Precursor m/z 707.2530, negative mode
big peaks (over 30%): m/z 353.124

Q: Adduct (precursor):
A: [2M-H]-
Q: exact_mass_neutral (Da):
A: 354.1304
Q: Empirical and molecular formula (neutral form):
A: C16H17F3N4O2
Q: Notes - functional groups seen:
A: amide, benzene ring, piperidine, trifluoromethyl
Q: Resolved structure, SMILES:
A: O=C(Cc1ccc(OC(F)(F)F)cc1)N1CCC(c2nnc[nH]2)CC1
Q: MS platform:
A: Bruker timsTOF Pro 2
Q: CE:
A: 20 eV
Q: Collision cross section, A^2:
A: 259.0
